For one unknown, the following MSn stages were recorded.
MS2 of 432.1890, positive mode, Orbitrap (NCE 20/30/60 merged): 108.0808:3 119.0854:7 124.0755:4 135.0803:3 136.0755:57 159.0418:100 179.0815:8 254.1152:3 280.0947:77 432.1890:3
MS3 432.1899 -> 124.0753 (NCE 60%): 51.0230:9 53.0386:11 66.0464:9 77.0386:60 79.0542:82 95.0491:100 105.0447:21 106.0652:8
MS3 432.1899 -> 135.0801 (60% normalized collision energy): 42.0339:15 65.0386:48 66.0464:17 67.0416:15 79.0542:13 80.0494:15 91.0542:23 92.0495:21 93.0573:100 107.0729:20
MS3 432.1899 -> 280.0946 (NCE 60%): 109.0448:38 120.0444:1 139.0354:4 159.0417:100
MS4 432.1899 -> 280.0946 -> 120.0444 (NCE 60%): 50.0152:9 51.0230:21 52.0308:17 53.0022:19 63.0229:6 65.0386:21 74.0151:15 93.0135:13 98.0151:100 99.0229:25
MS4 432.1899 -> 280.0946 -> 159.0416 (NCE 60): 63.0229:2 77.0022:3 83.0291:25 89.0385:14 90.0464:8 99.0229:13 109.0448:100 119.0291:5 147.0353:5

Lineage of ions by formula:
C23H25F3N3O2+ -(C16H15F3N2O)-> C7H10NO+
C23H25F3N3O2+ -(C8H12N2O)-> C15H13F3NO+ -(C8H7F3)-> C7H6NO+
C23H25F3N3O2+ -(C8H12N2O)-> C15H13F3NO+ -(C7H7NO)-> C8H6F3+
Ionized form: [M+H]+. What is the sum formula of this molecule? C23H24F3N3O2. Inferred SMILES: Cc1cc(C)c(CNC(=O)c2c(C)cn(Cc3ccc(C(F)(F)F)cc3)c2C)c(=O)[nH]1. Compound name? DM-01.
